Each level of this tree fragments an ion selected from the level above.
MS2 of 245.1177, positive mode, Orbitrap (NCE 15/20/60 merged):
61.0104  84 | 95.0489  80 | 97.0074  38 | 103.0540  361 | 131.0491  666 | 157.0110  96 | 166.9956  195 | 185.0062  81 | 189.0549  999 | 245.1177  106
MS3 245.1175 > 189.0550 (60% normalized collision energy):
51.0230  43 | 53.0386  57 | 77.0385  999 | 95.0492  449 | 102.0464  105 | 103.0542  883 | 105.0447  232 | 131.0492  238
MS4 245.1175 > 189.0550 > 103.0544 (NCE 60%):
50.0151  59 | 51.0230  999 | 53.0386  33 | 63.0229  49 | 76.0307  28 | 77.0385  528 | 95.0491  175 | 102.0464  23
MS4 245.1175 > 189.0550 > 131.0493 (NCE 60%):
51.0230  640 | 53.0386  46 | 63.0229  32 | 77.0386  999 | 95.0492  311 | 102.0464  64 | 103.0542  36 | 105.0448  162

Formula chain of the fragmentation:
C15H17O3+ -(C4H8)-> C11H9O3+ -(C3H2O3)-> C8H7+
C15H17O3+ -(C4H8)-> C11H9O3+ -(C2H2O2)-> C9H7O+
{"adduct": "[M+H]+", "formula": "C15H16O3", "class": "Phenylpropanoids and polyketides / Coumarins and derivatives", "name": "Osthole", "smiles": "c1cc(OC)c(CC=C(C)C)c2oc(=O)ccc12", "reported_from": "Cnidium monnieri, Angelica pubescens, Murraya paniculata, Prangos uloptera and 42 more"}
